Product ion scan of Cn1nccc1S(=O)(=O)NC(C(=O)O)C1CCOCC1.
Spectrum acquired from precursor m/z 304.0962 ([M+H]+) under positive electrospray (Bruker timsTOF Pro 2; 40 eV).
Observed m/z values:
81.0454, 15 C4H5N2+
82.0654, 19 C5H8N+
83.0609, 41 C4H7N2+
97.0404, 34
97.0652, 51 C6H9O+
145.0074, 100 C4H5N2O2S+
147.0228, 19 C4H7N2O2S+
162.0337, 24 C4H8N3O2S+
Collision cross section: 166.7
